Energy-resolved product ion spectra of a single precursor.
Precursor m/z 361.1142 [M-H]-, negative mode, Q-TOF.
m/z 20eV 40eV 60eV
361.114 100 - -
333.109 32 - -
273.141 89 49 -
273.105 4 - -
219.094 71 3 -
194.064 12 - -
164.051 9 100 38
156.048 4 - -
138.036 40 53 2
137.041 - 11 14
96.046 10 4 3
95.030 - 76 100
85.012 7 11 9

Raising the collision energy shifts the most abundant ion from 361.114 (C17H18FN4O2S-) to 95.030 (C6H4F-).
What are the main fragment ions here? 219.094 C12H12FN2O-; 164.051 C9H7FNO-; 138.036 C7H5FNO-; 137.041 C8H6FO-; 96.046 C5H6NO-; 95.030 C6H4F-. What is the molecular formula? C17H19FN4O2S. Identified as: N-[1-(4-ethyl-1,2,3-thiadiazole-5-carbonyl)piperidin-4-yl]-4-fluorobenzamide. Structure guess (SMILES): CCc1nnsc1C(=O)N1CCC(NC(=O)c2ccc(F)cc2)CC1.
